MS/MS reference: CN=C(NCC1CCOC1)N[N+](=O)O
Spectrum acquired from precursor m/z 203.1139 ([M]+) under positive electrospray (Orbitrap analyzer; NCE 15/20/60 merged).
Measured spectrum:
# +++, >30%
43.0290 / 58.0524 / 73.0633 / 87.0790 / 100.0868 / 113.0947 / 114.1025 / 129.0897
